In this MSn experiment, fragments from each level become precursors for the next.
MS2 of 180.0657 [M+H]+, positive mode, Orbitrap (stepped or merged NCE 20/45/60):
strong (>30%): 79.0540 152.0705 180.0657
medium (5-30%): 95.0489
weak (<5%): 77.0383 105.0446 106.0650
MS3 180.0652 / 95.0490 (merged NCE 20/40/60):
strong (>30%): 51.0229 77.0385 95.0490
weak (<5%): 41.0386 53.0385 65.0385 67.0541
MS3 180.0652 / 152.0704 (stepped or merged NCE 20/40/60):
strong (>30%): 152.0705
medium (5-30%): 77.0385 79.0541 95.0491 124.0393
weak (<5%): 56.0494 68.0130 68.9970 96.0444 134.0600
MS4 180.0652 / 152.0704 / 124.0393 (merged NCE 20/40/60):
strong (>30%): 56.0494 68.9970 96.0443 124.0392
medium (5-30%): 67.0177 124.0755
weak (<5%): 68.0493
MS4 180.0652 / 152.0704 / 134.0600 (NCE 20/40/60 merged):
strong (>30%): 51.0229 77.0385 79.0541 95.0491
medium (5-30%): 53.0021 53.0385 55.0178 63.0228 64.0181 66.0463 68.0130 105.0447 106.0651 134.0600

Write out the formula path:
C9H10NO3+, minus CO gives C8H10NO2+, minus C2H4 gives C6H6NO2+
C9H10NO3+, minus CO gives C8H10NO2+, minus H2O gives C8H8NO+
- Formula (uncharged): C9H9NO3
- Structure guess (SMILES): O=C(O)c1cc2c(cn1)OCCC2
- Record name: 2H,3H,4H-pyrano[2,3-c]pyridine-6-carboxylic acid
